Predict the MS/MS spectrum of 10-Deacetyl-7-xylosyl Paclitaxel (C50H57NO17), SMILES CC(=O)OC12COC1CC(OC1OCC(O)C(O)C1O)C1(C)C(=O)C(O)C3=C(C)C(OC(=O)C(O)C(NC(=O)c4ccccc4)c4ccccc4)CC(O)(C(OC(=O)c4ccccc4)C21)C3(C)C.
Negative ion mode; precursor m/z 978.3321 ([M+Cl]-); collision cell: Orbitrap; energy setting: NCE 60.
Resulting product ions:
High (> 30 %): 72.992; 121.029; 210.091
Mid (5–30 %): 59.013; 71.013; 119.049; 120.045; 238.086; 319.154
